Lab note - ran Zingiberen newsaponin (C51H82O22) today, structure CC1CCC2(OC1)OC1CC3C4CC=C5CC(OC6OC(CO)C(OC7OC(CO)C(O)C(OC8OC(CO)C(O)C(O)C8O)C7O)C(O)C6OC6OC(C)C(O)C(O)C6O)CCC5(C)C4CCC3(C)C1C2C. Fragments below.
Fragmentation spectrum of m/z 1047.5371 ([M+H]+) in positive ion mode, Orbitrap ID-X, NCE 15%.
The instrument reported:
ProductMz & INTENSITY \\
577.375 & 15 \\
471.171 & 7 \\
415.321 & 40 \\
397.310 & 25 \\
325.112 & 8 \\
309.118 & 100 \\
273.097 & 32 \\
255.086 & 14 \\
165.075 & 5 \\
163.060 & 5 \\
147.065 & 43 \\
145.049 & 8 \\
129.054 & 58 \\
127.039 & 7 \\
85.028 & 21 \\
71.049 & 4 \\
